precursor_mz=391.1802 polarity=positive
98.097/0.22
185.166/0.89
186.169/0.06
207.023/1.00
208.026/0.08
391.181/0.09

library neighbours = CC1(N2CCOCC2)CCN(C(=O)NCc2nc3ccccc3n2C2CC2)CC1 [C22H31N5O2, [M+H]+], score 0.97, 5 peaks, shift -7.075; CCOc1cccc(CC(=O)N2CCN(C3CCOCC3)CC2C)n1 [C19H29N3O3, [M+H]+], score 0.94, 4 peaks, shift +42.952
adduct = [M+H]+
neutral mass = 390.1726
candidate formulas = C19H26N4O3S (+0.9 ppm), C16H25ClF2N6O (-4.4 ppm), C17H23FN8S (-5.4 ppm), C19H29ClF2N2S (+5.4 ppm); 104 CHNOPSFCl formulas within 10 ppm
formula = C19H26N4O3S
fragments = 185.166 C10H21N2O+; 98.097 C6H12N+
smiles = COc1cccc2sc(NC(=O)N3CCC(CN4CCOCC4)CC3)nc12
name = N-(4-methoxy-1,3-benzothiazol-2-yl)-4-[(morpholin-4-yl)methyl]piperidine-1-carboxamide
instrument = Bruker timsTOF Pro 2
collision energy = 20 eV
ccs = 194.9
